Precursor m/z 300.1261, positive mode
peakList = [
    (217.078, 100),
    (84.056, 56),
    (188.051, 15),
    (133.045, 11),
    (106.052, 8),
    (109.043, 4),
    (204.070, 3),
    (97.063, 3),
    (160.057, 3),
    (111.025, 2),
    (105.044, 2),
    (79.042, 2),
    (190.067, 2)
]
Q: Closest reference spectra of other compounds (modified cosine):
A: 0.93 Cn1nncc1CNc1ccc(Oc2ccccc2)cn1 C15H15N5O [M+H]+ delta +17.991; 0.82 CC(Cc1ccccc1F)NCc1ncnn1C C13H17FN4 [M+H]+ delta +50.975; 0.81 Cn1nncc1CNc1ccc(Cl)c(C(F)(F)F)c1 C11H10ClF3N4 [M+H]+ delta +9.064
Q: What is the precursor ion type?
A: [M+H]+
Q: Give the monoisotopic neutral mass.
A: 299.1182
Q: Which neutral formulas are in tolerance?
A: C7H16ClF2N9 (+1.0 ppm), C12H15F2N5O2 (-1.9 ppm), C15H14FN5O (+2.0 ppm), C11H20ClF2N3O2 (-8.0 ppm), C12H18FN5OS (-9.3 ppm); 30 CHNOPSFCl formulas within 10 ppm
Q: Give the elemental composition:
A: C15H14FN5O
Q: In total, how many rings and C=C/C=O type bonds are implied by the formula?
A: 11
Q: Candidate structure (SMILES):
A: n1cc(CNc2ccc(Oc3ccc(F)cc3)cn2)n(C)n1
Q: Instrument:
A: Bruker timsTOF Pro 2
Q: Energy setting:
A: 40 eV
Q: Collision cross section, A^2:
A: 174.9
